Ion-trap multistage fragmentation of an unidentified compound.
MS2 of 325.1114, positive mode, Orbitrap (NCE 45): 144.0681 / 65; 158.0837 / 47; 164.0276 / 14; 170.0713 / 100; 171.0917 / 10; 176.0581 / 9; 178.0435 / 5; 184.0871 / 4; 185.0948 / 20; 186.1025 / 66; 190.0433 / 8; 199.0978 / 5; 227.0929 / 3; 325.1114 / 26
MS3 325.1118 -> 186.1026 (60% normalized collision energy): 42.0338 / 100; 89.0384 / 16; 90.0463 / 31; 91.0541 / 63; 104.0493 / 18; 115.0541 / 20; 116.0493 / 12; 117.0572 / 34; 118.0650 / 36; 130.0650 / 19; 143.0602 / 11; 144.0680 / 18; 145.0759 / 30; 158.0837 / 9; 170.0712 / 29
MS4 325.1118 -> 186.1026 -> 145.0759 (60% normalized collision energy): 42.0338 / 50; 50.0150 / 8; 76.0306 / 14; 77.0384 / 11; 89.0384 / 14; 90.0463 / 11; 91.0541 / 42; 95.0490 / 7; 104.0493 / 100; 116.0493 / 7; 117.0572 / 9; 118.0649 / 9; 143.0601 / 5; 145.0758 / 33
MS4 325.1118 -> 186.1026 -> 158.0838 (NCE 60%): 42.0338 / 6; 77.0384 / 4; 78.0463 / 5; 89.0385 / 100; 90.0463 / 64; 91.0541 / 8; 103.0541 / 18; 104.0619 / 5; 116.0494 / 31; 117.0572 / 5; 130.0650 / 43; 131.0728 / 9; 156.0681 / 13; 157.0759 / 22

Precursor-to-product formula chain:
C17H17N4OS+ -(C6H5NOS)-> C11H12N3+ -(C2H3N)-> C9H9N2+
C17H17N4OS+ -(C6H5NOS)-> C11H12N3+ -(CH2N)-> C10H10N2+
Question: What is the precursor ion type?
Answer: [M+H]+
Question: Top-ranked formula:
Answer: C17H16N4OS
Question: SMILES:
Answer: CC(=NNC(=O)Cc1cccs1)c1ccc(-n2ccnc2)cc1
Question: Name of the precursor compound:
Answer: N'-{1-[4-(1H-imidazol-1-yl)phenyl]ethylidene}-2-(2-thienyl)acetohydrazide
